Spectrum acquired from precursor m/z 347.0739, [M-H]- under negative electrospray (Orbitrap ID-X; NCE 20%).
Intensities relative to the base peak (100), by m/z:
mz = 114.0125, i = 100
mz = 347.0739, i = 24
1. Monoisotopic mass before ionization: 348.0812
2. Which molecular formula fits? C16H17ClN4OS
3. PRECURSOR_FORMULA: C16H16ClN4OS-
4. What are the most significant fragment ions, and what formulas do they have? 114.0125 C3H4N3S-
5. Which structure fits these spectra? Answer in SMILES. Cc1nc2sc(C(c3ccccc3Cl)N3CCCC3)c(O)n2n1
